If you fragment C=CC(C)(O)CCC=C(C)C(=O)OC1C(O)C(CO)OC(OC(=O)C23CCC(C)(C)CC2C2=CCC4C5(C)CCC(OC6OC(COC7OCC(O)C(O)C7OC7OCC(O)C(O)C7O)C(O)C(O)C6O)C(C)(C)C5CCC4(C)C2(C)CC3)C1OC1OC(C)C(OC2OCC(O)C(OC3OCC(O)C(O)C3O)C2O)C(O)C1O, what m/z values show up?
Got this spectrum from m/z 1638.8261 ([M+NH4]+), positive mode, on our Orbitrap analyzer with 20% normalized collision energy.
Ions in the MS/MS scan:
**strong** 149.096,167.107,311.150,443.188
